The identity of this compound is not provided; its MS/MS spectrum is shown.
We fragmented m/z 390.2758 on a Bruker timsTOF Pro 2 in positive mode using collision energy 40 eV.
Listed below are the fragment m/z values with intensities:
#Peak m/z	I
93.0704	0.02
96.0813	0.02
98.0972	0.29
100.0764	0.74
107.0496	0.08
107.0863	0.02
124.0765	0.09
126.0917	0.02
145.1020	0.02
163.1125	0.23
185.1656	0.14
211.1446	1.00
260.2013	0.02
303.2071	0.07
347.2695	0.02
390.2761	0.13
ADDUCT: [M+H]+
NEUTRAL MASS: 389.2678
PRECURSOR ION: C22H36N3O3+
FORMULA: C22H35N3O3
RDBE: 7
SMILES: CC(C)COc1cccc(CNC(=O)N2CCCC(CN3CCOCC3)C2)c1
